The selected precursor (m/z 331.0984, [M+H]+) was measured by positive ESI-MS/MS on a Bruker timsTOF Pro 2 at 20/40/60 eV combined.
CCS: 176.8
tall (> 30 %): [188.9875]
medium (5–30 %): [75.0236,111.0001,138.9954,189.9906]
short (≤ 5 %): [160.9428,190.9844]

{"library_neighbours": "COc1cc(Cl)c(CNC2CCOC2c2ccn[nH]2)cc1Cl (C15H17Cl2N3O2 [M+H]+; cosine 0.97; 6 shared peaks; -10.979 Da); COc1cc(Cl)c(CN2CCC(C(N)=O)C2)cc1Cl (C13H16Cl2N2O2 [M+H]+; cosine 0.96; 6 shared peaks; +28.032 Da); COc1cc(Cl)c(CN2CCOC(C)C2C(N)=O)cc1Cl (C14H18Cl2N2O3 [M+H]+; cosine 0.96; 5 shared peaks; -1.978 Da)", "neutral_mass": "330.0902", "formula": "C15H20Cl2N2O2", "precursor_ion": "C15H21Cl2N2O2+", "fragments": "188.9875 C8H7Cl2O+; 138.9954 C7H4ClO+; 111.0001 C6H4Cl+", "groups": "amide, methoxy, secondary amine, benzene ring, piperidine, aryl chloride", "smiles": "COc1cc(Cl)c(CNC2CCN(C(C)=O)CC2)cc1Cl"}
